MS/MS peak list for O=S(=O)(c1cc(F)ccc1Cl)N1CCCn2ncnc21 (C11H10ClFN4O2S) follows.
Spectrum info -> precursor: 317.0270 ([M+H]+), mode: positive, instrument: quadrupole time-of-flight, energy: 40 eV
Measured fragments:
70.040	4	C2H4N3+
82.040	6	C3H4N3+
84.056	5	C3H6N3+
96.056	6	C4H6N3+
97.064	13
109.051	14	C4H5N4+
123.067	100	C5H7N4+
124.075	84
Ion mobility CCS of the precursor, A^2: 157.4
